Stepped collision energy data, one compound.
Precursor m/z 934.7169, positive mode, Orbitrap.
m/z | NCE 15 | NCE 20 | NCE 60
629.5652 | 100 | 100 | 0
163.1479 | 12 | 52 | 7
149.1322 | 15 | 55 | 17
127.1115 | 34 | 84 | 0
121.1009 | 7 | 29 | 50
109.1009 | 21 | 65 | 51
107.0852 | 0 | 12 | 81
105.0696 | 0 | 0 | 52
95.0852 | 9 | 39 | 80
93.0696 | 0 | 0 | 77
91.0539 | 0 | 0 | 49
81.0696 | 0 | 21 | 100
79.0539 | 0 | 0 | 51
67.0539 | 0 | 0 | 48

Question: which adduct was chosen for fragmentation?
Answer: [M+NH4]+
Question: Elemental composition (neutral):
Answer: C51H96O13
Question: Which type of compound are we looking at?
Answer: Lipids and lipid-like molecules > Prenol lipids > Polyterpenoids
Question: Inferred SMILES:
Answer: CC(C)=CCCC(C)(O)CCCC(C)(O)CCCC(C)(O)CCCC(C)(O)CCCC(C)(O)CCCC(C)(O)C(O)CCC(C)=CCCC(C)=CCOC1OC(CO)C(O)C(O)C1O
